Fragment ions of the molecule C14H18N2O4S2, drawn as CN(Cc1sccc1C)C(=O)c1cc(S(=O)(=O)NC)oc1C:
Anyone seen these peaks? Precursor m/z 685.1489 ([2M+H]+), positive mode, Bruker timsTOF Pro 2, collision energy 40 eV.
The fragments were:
111.027: 47 | 202.018: 100 | 219.048: 8 | 250.091: 5
Ion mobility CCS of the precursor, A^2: 247.1
